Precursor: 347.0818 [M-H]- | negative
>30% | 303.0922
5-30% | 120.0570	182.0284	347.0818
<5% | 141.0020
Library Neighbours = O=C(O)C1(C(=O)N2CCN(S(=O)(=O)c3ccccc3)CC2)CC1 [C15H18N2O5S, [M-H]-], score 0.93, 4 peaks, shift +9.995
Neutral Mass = 348.0892
Candidate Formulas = C15H16N4O4S (-0.4 ppm), C10H14ClF5N6 (+0.6 ppm), C14H20O8S (+3.4 ppm), C12H22F2O5S2 (+4.0 ppm); 54 CHNOPSFCl formulas within 5 ppm
Formula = C15H16N4O4S
Precursor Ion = C15H15N4O4S-
Smiles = O=C(O)c1ccccc1S(=O)(=O)N1CCN(c2cnccn2)CC1
Instrument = Orbitrap ID-X
Collision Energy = NCE 15
